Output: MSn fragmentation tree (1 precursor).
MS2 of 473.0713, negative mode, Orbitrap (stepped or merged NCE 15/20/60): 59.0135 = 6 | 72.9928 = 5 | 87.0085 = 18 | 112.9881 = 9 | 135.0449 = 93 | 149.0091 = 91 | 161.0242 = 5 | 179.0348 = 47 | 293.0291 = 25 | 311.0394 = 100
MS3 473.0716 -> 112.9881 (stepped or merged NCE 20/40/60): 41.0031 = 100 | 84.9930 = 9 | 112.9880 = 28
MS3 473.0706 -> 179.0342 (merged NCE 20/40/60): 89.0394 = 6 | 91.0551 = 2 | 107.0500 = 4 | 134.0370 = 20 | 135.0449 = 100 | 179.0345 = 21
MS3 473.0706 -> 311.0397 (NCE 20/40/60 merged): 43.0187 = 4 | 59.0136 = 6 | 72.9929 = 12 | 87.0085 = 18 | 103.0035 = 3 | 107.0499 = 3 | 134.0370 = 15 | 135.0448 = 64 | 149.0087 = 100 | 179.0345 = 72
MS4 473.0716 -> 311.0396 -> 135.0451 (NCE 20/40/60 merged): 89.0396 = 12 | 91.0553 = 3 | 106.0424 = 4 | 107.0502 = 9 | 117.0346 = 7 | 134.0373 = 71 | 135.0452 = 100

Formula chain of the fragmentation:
C22H17O12- -(C18H16O8)-> C4HO4-
C22H17O12- -(C13H10O8)-> C9H7O4-
C22H17O12- -(C9H6O3)-> C13H11O9- -(C5H4O7)-> C8H7O2-
ADDUCT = [M-H]-
FORMULA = C22H18O12
CLASS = Tetracarboxylic acids and derivatives
SMILES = O=C(C=Cc1ccc(O)c(O)c1)OC(C(=O)O)C(OC(=O)C=Cc1ccc(O)c(O)c1)C(=O)O
NAME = Chicoric acid
